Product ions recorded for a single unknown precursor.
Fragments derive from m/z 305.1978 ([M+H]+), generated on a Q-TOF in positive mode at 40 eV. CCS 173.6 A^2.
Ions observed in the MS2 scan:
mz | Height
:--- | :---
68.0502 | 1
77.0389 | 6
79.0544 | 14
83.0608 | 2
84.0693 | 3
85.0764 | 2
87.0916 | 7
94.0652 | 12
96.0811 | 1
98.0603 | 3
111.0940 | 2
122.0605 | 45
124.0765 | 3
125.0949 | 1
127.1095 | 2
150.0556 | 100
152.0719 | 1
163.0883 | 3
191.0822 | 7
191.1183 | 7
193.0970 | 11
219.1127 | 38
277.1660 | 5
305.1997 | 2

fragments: 219.1127 C12H15N2O2+; 150.0556 C8H8NO2+; 122.0605 C7H8NO+; 94.0652 C6H8N+; 79.0544 C6H7+
formula: C16H24N4O2
rdbe: 7
groups: amide, secondary amine, tertiary amine, pyridine, piperazine, pyrrolidine
smiles: CCc1cc(C(=O)N2CCC(N3CCNCC3)C2)cc(=O)[nH]1
